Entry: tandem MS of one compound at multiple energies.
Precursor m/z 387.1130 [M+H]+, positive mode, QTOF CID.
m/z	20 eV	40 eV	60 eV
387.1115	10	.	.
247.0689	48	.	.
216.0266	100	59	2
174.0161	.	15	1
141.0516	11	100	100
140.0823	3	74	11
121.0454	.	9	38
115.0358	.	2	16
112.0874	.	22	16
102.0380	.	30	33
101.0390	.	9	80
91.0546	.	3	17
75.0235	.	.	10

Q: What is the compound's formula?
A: C16H20F2N4OS2
Q: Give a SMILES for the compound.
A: CCCNc1nnc(SCC(=O)N(C)C(C)c2ccc(F)c(F)c2)s1
